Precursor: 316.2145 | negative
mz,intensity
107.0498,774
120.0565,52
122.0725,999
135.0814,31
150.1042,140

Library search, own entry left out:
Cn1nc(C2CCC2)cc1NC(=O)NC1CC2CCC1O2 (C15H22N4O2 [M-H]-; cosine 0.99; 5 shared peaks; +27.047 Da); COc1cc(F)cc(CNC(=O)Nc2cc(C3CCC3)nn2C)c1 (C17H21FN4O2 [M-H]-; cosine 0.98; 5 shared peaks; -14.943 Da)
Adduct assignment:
[M-H]-
Empirical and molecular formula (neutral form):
C17H27N5O
Which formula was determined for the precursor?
C17H26N5O-
What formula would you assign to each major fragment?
150.1042 C8H12N3-; 122.0725 C6H8N3-; 120.0565 C6H6N3-
Unsaturation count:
7
Resolved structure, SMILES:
Cn1nc(C2CCC2)cc1NC(=O)NC1CCN(C2CC2)CC1
Instrument:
Bruker timsTOF Pro 2
Collision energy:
60 eV
Collision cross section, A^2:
195.5
